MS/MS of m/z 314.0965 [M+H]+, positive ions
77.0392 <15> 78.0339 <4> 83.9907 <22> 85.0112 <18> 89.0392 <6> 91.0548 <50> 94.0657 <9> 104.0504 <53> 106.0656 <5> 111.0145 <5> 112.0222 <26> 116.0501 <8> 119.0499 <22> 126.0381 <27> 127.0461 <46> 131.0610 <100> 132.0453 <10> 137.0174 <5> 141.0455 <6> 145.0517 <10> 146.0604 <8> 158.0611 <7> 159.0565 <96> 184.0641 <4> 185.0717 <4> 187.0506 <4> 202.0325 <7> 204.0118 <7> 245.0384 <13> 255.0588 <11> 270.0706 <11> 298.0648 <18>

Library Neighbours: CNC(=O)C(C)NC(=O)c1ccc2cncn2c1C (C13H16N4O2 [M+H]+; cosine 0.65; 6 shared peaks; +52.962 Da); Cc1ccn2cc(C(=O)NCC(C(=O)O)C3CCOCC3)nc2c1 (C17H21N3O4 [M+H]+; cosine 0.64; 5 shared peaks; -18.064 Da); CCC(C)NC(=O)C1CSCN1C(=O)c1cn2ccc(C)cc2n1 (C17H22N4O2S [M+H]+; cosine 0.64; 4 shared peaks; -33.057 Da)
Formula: C16H15N3O2S
Groups: benzene ring; thiazole
Smiles: CC(C)c1ncc(-c2nc(-c3ccc4c(c3)CCO4)no2)s1
Instrument: Bruker timsTOF Pro 2
Collision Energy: 60 eV
Ccs: 181.3
